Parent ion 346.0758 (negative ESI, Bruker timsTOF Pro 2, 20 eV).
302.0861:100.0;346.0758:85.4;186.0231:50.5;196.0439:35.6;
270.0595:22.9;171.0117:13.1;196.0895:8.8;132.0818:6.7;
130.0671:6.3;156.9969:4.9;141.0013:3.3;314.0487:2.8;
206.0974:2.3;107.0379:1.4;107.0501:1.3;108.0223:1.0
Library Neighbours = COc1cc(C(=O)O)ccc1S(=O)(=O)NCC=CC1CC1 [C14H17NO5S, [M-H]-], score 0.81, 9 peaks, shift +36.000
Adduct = [M-H]-
Neutral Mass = 347.0827
Formula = C17H17NO5S
Precursor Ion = C17H16NO5S-
Name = 3-[({bicyclo[4.2.0]octa-1,3,5-trien-7-yl}methyl)sulfamoyl]-4-methoxybenzoic acid
Smiles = O=C(O)c1ccc(OC)c(S(=O)(=O)NCC2Cc3ccccc32)c1
